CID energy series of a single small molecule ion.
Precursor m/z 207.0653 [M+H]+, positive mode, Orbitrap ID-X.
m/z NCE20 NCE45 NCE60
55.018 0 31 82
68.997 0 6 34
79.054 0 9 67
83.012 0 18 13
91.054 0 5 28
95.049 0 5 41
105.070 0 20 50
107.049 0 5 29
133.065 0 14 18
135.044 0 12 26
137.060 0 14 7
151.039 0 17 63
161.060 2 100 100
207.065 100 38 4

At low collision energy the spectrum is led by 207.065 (C11H11O4+); at high energy, 161.060 (C10H9O2+) takes over.
FRAGMENTS	161.060 C10H9O2+, 135.044 C8H7O2+, 133.065 C9H9O+
FORMULA	C11H10O4
SMILES	Cc1cc(O)cc2c(=O)oc(CO)cc12
